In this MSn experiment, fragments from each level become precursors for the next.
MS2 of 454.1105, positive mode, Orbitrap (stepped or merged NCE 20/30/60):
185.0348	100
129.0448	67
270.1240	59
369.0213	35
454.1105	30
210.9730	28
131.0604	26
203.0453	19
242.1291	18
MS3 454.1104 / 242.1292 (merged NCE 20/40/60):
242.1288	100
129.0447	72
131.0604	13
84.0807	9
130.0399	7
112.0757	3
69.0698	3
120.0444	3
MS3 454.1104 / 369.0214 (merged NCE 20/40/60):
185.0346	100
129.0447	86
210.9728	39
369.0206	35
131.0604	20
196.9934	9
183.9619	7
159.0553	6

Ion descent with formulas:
C22H21ClN5O2S+, minus C8H5ClN2OS gives C14H16N3O+
C22H21ClN5O2S+, minus C5H11N gives C17H10ClN4O2S+
PRECURSOR_TYPE:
[M+H]+
Give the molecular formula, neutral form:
C22H20ClN5O2S
Write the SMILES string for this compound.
O=C(Cn1nc(C(=O)N2CCCCC2)c2ccccc21)Nc1nc2ccc(Cl)cc2s1
Identified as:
N~1~-(6-CHLORO-1,3-BENZOTHIAZOL-2-YL)-2-[3-(PIPERIDINOCARBONYL)-1H-INDAZOL-1-YL]ACETAMIDE
